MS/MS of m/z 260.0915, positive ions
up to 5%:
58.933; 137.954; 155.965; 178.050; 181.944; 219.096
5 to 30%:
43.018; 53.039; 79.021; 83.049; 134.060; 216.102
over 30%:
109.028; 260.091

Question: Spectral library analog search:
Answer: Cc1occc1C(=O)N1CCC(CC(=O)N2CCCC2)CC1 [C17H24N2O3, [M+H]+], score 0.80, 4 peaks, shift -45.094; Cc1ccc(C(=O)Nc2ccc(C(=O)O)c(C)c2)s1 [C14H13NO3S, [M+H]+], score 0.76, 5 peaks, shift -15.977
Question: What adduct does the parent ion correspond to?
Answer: [M+H]+
Question: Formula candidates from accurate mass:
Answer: C14H13NO4 (-0.9 ppm), C6H15ClFN5O3 (-2.0 ppm), C9H14ClN5O2 (+2.4 ppm); 11 CHNOPSFCl formulas within 5 ppm
Question: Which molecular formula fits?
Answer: C14H13NO4
Question: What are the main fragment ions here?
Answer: 216.102 C13H14NO2+; 109.028 C6H5O2+; 53.039 C4H5+
Question: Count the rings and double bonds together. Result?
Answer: 9
Question: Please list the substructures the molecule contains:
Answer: carboxylic acid; amide; benzene ring; furan
Question: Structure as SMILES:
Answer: O=C(Nc1ccc(C(=O)O)c(C)c1)c1ccoc1C
Question: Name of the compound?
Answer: 2-methyl-4-(2-methylfuran-3-amido)benzoic acid
Question: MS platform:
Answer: Orbitrap ID-X, MSn scans merged into one pseudo-MS2
Question: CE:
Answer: stepped or merged NCE 15/20/30/40/60
